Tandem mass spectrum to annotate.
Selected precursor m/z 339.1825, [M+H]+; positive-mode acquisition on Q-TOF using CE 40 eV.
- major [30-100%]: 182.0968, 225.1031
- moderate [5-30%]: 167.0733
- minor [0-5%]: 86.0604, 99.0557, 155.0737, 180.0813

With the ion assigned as [M+H]+, the free molecule has mass 339.1825 - 1.0073 = 338.1752.
How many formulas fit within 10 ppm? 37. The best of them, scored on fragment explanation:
C10H24FN8O2P +2.5 ppm, 87%
C19H22N4O2 +2.8 ppm, 100%
C12H19FN10O +7.4 ppm, 100%
Equal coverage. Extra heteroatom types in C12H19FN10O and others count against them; C19H22N4O2 stands (+2.8 ppm, RDBE 11).
Subformula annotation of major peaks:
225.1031 C14H13N2O+, loss of C5H10N2O
182.0968 C13H12N+, loss of C6H11N3O2
167.0733 C12H9N+, loss of C7H14N3O2
86.0604 C4H8NO+, loss of C15H15N3O
Result: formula C19H22N4O2, SMILES CC(NC(=O)N1CCNC(=O)CC1)c1ccc(-c2cccnc2)cc1
Record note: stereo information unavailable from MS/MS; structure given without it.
